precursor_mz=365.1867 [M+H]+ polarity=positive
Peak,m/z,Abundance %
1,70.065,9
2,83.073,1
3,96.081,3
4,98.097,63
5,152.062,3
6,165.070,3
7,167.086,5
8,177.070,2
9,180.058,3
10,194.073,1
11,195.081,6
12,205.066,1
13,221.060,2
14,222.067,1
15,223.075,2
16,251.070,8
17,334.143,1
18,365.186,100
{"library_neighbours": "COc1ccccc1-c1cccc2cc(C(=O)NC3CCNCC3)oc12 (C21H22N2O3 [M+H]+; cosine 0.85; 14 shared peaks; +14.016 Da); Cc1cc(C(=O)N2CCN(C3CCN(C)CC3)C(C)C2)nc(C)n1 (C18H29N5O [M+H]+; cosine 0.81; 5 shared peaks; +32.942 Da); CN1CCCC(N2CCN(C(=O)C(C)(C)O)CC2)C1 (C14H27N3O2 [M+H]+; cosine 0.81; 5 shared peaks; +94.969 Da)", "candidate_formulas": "C22H24N2O3 (+2.0 ppm), C16H25N6O2P (+4.8 ppm), C15H29N2O6P (+8.5 ppm); 61 CHNOPSFCl formulas within 10 ppm", "formula": "C22H24N2O3", "name": "7-(2-methoxyphenyl)-N-(1-methylpiperidin-4-yl)-1-benzofuran-2-carboxamide", "smiles": "COc1ccccc1-c1cccc2cc(C(=O)NC3CCN(C)CC3)oc12", "instrument": "Bruker timsTOF Pro 2", "collision_energy": "20/40/60 eV combined", "ccs": "194.6"}
